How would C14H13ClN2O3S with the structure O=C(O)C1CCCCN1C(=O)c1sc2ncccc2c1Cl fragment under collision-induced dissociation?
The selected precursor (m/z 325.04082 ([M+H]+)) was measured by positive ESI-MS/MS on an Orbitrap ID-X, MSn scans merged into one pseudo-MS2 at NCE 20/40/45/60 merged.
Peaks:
strong (>30%): 135.01371 [C7H5NS+] 167.96716 [C7H3ClNS+] 169.98279 [C7H5ClNS+] 195.96202 [C8H3ClNOS+] 197.97759 [C8H5ClNOS+] 325.04040 [C14H14ClN2O3S+]
medium (5-30%): 132.99808 [C7H3NS+] 213.97267
